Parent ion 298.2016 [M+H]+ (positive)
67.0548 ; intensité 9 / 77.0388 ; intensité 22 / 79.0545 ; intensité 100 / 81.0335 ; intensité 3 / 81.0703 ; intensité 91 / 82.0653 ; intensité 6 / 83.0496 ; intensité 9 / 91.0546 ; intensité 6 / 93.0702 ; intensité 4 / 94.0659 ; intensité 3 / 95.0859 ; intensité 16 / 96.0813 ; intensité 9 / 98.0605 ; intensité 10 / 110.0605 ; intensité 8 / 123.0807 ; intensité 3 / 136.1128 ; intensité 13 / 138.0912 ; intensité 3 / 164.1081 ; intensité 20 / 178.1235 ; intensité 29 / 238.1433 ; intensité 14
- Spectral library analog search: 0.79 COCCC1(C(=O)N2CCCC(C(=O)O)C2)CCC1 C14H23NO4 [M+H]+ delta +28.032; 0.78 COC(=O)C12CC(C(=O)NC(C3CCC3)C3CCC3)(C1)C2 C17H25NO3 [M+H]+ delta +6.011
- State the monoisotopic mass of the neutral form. 297.1940
- Formula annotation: C16H27NO4
- What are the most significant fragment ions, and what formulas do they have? 178.1235 C11H16NO+, 164.1081 C10H14NO+, 81.0703 C6H9+, 79.0545 C6H7+, 77.0388 C6H5+
- Structure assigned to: 3-{1-[1-(2-methoxyethyl)cyclobutanecarbonyl]piperidin-3-yl}propanoic acid
- Elucidated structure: COCCC1(C(=O)N2CCCC(CCC(=O)O)C2)CCC1
- MS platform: Bruker timsTOF Pro 2
- Collision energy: 60 eV
- Collision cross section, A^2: 166.8
